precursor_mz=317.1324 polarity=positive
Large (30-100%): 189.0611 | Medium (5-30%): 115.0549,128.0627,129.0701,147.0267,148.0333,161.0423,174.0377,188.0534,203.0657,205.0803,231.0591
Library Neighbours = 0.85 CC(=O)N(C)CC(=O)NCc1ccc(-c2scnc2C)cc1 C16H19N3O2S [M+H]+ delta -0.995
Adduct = [M+H]+
Candidate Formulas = C17H20N2O2S (+1.8 ppm), C16H22ClFO3 (+3.1 ppm), C10H21FN2O8 (-9.7 ppm); 52 CHNOPSFCl formulas within 10 ppm
Formula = C17H20N2O2S
Fragments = 231.0591 C12H11N2OS+, 205.0803 C11H13N2S+, 203.0657 C11H11N2S+, 189.0611 C11H11NS+, 188.0534 C11H10NS+, 174.0377 C10H8NS+
Groups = amide; alcohol; benzene ring; thiazole
Smiles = Cc1ncsc1-c1ccc(CNC(=O)CC2(O)CCC2)cc1
Instrument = Bruker timsTOF Pro 2
Collision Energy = 60 eV
Ccs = 185.9
